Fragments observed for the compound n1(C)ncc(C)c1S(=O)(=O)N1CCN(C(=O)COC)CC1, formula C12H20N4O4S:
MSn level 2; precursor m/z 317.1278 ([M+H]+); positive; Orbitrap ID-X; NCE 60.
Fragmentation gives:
45.0333:100 54.0336:25 56.0492:49 61.0103:22 68.0491:48 81.0443:38 83.0600:37 97.0756:54 109.0756:66 116.0491:23 126.0657:17 157.0106:27
